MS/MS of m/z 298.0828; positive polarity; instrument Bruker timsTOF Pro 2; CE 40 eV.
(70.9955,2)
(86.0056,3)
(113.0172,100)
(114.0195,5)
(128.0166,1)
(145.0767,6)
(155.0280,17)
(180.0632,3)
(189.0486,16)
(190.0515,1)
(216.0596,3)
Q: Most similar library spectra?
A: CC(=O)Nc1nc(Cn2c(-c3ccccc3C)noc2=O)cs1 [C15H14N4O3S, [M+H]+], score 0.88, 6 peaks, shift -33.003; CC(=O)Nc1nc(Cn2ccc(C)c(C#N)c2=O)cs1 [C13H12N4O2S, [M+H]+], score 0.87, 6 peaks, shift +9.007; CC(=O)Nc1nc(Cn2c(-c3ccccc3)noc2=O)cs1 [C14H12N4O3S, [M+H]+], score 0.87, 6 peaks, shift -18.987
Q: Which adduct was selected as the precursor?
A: [M+H]+
Q: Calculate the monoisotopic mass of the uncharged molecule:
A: 297.0747
Q: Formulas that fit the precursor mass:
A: C13H13F2N3OS (+2.6 ppm), C18H10F3N (-3.4 ppm), C13H8FN7O (-6.4 ppm), C16H12FN3S (+6.5 ppm); 44 CHNOPSFCl formulas within 10 ppm
Q: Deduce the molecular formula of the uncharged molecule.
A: C13H13F2N3OS
Q: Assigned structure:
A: CC(=O)Nc1nc(CNc2cccc(C(F)F)c2)cs1
